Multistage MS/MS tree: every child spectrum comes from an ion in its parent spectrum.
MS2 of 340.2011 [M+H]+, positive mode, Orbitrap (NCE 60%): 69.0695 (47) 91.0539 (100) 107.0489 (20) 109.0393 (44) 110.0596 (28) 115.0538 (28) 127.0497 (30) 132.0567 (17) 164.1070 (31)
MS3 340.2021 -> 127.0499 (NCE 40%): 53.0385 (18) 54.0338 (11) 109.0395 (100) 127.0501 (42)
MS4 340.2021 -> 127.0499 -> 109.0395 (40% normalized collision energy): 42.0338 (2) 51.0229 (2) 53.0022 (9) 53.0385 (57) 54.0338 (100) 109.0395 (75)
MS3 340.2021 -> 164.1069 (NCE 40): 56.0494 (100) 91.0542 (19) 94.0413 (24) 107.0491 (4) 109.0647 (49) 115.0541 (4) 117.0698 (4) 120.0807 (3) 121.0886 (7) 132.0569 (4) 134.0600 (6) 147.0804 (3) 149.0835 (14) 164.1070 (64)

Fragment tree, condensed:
C20H26N3O2+ -(C10H12N2O)-> C10H14NO+
formula	C20H25N3O2
smiles	COc1ccc(C2(NC(=O)c3cc(C)n(C(C)C4CC4)n3)CC2)cc1
